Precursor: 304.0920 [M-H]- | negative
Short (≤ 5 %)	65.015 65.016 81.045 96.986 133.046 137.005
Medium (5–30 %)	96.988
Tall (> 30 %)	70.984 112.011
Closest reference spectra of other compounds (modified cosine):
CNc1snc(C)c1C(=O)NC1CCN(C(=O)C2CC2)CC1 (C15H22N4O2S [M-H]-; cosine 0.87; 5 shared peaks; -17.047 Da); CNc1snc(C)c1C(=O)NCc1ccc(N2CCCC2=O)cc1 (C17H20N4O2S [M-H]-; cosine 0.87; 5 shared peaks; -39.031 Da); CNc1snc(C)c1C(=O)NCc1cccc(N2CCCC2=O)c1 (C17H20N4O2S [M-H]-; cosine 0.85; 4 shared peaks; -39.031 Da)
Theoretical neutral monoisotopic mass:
305.0998
Formula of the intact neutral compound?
C15H16FN3OS
Resolved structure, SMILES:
CNc1snc(C)c1C(=O)NC1CC1c1cccc(F)c1
Which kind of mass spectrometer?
Bruker timsTOF Pro 2
CE:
60 eV
CCS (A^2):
171.5
